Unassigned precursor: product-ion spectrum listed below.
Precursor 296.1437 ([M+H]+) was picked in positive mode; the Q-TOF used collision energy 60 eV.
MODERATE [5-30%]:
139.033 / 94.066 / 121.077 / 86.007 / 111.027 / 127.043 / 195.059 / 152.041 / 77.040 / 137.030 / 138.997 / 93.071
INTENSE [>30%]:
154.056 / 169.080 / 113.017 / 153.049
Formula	C14H21N3O2S
Name	1-{4,4-dimethyl-4H,5H,6H-cyclopenta[d][1,3]thiazol-2-yl}-3-[(2R,3R)-2-methyloxolan-3-yl]urea
Smiles	CC1OCCC1NC(=O)Nc1nc2c(s1)CCC2(C)C
